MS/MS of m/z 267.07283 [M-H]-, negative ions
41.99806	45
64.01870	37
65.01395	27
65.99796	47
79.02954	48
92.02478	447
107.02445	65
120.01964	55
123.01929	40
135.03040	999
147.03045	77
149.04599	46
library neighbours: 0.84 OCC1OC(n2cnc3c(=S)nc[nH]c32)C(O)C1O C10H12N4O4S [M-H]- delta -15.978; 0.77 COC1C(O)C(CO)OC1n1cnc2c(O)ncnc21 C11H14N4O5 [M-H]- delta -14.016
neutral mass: 268.0808
formula: C10H12N4O5
groups: alcohol, pyrazole, pyrimidine
smiles: O1C(CO)C(O)C(O)C1n1ncc2c(O)ncnc21
instrument: Orbitrap ID-X
collision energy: NCE 60%
